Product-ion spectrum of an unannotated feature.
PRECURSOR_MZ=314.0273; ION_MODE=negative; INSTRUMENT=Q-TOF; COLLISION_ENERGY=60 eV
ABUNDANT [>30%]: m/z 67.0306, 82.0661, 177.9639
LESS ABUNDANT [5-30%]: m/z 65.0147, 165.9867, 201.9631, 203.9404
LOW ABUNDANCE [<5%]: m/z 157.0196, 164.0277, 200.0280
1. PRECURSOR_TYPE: [M-H]-
2. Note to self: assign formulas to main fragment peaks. 177.9639 C6H3Cl2FN-; 67.0306 C3H3N2-; 65.0147 C3HN2-
3. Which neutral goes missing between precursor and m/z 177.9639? C7H8N2O
4. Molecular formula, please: C13H12Cl2FN3O
5. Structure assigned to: N-(3,5-dichloro-4-fluorophenyl)-1-(propan-2-yl)-1H-pyrazole-5-carboxamide
6. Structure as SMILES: CC(C)n1nccc1C(=O)Nc1cc(Cl)c(F)c(Cl)c1
